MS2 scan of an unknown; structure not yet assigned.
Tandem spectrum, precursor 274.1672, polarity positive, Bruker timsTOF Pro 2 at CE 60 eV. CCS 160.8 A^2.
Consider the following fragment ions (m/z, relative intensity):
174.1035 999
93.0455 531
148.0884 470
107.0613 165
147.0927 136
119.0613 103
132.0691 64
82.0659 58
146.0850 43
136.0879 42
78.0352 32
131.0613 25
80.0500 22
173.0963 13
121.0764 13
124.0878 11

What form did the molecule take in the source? [M+H]+
Which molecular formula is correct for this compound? C14H19N5O
In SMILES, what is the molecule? COC1CC(c2ncc[nH]2)N(c2nc(C)cc(C)n2)C1
Best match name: 2-[(4R)-2-(1H-imidazol-2-yl)-4-methoxypyrrolidin-1-yl]-4,6-dimethylpyrimidine
